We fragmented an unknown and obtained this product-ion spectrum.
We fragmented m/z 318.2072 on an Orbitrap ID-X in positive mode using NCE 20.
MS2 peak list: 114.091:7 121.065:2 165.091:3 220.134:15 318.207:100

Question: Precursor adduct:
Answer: [M+H]+
Question: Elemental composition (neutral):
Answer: C19H27NO3
Question: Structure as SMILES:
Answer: O(C)c1cc2c(cc1OC)CCN1CC(CCCC)C(=O)CC21
